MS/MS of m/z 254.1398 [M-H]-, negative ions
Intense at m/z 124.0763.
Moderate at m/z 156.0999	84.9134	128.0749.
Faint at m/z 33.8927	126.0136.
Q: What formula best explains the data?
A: C13H21NO4
Q: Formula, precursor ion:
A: C13H20NO4-
Q: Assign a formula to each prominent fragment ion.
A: 124.0763 C7H10NO-
Q: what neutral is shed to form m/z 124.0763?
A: C6H10O3
Q: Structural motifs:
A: carboxylic acid, amide, methoxy
Q: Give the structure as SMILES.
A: O=C(O)C1CC(N(C)C(=O)CC2(OC)CCC2)C1
Q: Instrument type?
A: Bruker timsTOF Pro 2
Q: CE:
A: 40 eV
Q: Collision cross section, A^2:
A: 163.8
